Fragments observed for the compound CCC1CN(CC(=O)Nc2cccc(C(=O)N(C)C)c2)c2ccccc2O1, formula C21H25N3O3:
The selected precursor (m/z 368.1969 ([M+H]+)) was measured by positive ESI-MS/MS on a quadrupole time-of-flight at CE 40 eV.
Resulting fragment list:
m/z (Th)	INTENSITY [%]
176.108	100
163.100	4
161.084	3
160.076	2
147.069	9
134.061	17
122.061	3
120.045	4
